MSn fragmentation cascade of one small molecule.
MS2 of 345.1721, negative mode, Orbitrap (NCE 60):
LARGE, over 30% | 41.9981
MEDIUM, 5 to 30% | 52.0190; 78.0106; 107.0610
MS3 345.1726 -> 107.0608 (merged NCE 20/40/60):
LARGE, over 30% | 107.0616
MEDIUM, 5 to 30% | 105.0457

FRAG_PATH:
C21H21N4O- -(C15H14N2O)-> C6H7N2-
Precursor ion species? [M-H]-. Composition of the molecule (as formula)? C21H22N4O. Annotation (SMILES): Cc1ccc(CC(NC(=O)c2n[nH]c3c2CCC3)c2ccccn2)cc1.
